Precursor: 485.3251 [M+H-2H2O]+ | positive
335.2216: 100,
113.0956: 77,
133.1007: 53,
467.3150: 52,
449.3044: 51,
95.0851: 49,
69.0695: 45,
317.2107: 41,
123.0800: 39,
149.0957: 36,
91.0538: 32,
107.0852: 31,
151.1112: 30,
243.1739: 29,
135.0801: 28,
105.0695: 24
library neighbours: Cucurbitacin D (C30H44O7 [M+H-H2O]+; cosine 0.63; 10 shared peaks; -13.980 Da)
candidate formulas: C28H54Cl2N2S (+0.9 ppm), C31H47ClF2N2 (-1.2 ppm), C30H48O7 (-2.0 ppm), C26H50ClFN4OS (+2.2 ppm); 52 CHNOPSFCl formulas within 5 ppm
formula: C30H48O7
fragments: 335.2216 C20H31O4+, 133.1007 C10H13+, 113.0956 C7H13O+
np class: Terpenoids / Triterpenoids / Cucurbitane triterpenoids
groups: ketone, alcohol, steroid-type tetracycle
smiles: CC(C)(O)CCC(=O)C(C)(O)C1C(O)CC2(C)C3CC=C4C(CC(O)C(O)C4(C)C)C3(C)C(=O)CC12C
name: Cucurbitacin IIb
instrument: Orbitrap ID-X
collision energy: NCE 20/30/60 merged
